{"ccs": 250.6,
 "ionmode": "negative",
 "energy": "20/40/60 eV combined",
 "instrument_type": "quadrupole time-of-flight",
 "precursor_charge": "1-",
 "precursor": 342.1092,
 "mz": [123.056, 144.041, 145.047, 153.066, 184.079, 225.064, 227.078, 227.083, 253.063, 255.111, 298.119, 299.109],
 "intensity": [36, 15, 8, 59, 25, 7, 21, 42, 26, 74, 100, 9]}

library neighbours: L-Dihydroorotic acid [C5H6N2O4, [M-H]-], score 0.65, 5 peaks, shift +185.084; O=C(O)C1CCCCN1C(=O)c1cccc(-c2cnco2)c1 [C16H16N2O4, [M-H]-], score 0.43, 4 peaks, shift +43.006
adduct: [M-H]-
formula: C17H17N3O5
fragments: 298.119 C16H16N3O3-, 253.063 C14H9N2O3-, 153.066 C7H9N2O2-, 123.056 C6H7N2O-
neutral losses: CO2 (carbon dioxide) to 298.119
smiles: c1(=O)ccc(C(=O)NC(C(=O)O)c2ccc3c(c2)CCO3)nn1CC
